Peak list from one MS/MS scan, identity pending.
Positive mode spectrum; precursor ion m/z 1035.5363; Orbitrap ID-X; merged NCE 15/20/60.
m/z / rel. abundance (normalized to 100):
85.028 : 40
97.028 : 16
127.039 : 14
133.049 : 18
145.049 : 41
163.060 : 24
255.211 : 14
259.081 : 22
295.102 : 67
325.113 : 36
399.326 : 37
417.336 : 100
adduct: [M+H]+
formula: C50H82O22
smiles: CC1CCC2(OC1)OC1CC3C4CCC5CC(OC6OC(CO)C(OC7OC(COC8OCC(O)C(O)C8O)C(OC8OC(CO)C(O)C(O)C8O)C(O)C7O)C(O)C6O)CCC5(C)C4CCC3(C)C1C2C
reported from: Asparagus filicinus
